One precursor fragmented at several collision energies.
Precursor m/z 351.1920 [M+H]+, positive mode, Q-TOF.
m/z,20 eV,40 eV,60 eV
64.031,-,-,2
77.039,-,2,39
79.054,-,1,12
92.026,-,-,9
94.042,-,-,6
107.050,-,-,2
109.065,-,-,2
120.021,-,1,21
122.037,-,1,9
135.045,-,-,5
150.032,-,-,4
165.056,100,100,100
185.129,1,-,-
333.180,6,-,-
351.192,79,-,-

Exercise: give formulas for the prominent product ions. 165.056 C9H9O3+, 120.021 C7H4O2+, 79.054 C6H7+, 77.039 C6H5+. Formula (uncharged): C18H26N2O5. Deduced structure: C1(O)(CC(=O)N(C)C)CCCN(Cc2cc(OC)c3c(c2)OCO3)C1.
